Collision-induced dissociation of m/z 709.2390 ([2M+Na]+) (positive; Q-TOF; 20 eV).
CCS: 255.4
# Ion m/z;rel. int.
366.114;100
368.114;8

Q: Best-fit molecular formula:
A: C19H21NO3S
